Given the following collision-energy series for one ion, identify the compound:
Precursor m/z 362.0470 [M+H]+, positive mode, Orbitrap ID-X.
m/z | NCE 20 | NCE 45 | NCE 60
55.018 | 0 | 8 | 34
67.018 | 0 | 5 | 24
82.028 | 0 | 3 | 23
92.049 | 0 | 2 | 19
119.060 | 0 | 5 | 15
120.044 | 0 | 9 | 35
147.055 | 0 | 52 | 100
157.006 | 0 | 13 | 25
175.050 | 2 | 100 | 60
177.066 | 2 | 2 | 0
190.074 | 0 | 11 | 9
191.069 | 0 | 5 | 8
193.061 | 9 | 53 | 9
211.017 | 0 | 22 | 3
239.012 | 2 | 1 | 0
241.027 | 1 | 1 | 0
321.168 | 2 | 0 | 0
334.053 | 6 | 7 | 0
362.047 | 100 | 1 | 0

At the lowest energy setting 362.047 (C12H16N3O6S2+) is the base peak; at the highest, 147.055 (C8H7N2O+) is.
FRAGMENTS: 211.017 C8H7N2O3S+; 175.050 C9H7N2O2+; 157.006 C5H5N2O2S+; 147.055 C8H7N2O+; 119.060 C7H7N2+; 82.028 C4H4NO+; 67.018 C4H3O+; 55.018 C3H3O+
FORMULA: C12H15N3O6S2
SMILES: CS(=O)(=O)CCNS(=O)(=O)c1ccc(N2C(=O)CCC2=O)nc1
